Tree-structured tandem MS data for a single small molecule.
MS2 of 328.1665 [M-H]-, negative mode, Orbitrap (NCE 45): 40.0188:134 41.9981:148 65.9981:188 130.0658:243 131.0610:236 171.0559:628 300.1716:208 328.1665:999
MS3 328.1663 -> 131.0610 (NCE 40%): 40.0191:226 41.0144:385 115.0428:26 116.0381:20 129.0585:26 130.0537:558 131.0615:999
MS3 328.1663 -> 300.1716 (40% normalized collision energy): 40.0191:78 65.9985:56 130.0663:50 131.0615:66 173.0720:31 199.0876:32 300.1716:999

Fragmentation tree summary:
C18H22N3O3- -(C10H15NO3)-> C8H7N2-
C18H22N3O3- -(CO)-> C17H22N3O2-
Formula	C18H23N3O3
Name	5-(3-ethyl-3-methylmorpholine-4-carbonyl)-2-(4-methylphenyl)-2,3-dihydro-1H-pyrazol-3-one
Smiles	CCC1(C)COCCN1C(=O)c1cc(=O)n(-c2ccc(C)cc2)[nH]1
